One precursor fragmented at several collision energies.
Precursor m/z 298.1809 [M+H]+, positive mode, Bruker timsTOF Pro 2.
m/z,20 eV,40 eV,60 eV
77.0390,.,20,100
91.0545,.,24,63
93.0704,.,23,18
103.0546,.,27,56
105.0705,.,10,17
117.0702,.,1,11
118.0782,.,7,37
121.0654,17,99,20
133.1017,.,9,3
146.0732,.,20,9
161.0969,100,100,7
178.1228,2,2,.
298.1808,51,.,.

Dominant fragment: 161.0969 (C11H13O+) at low energy, 77.0390 (C6H5+) at high energy.
Question: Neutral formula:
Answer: C19H23NO2
Question: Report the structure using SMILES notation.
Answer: CC(C)(C)c1ccc(C(=O)NCCc2ccc(O)cc2)cc1
